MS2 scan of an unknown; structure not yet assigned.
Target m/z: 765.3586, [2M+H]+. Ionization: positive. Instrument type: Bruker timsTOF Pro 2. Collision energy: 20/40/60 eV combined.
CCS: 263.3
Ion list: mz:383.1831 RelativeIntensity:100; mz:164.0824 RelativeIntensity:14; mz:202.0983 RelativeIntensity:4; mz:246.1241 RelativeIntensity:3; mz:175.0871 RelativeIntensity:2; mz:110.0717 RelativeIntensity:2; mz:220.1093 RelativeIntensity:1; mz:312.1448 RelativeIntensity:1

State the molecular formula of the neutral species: C19H22N6O3
2D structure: Cn1cc(N2CCC(NC(=O)c3cccc(C(=O)N4CCCC4)n3)C2=O)cn1
